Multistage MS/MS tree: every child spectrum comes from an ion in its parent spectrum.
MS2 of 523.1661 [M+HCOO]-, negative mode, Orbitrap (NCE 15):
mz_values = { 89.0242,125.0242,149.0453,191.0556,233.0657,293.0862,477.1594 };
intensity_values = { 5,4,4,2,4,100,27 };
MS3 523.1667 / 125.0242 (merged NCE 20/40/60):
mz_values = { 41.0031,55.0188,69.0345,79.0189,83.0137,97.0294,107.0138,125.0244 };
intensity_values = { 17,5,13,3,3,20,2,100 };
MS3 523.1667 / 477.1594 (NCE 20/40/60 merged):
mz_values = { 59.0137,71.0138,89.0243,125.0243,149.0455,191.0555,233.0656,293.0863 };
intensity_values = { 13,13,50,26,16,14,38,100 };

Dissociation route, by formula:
C21H31O15-, minus C15H26O12 gives C6H5O3-
C21H31O15-, minus CH2O2 gives C20H29O13-
{"formula": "C20H30O13", "class": "Organic oxygen compounds > Organooxygen compounds > Carbohydrates and carbohydrate conjugates", "name": "Kelampayoside A", "smiles": "COc1cc(OC2OC(COC3OCC(O)(CO)C3O)C(O)C(O)C2O)cc(OC)c1OC", "reported_from": "Nauclea orientalis, Betula maximowicziana, Betula ermanii and 2 more"}
